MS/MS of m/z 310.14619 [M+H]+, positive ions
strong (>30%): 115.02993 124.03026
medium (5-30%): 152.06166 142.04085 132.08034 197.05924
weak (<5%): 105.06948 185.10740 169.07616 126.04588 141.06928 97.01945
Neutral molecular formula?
C17H16FN5
Label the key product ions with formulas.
185.10740 C12H13N2+, 152.06166 C7H7FN3+, 124.03026 C5H3FN3+
To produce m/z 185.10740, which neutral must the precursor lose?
C5H4FN3
Functional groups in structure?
benzene ring; imidazole; pyrimidine; aryl fluoride
Top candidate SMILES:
Fc1cnc(N2CC(n3c(C4CC4)nc4ccccc43)C2)nc1
MS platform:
Orbitrap ID-X
Collision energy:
60% (normalized)
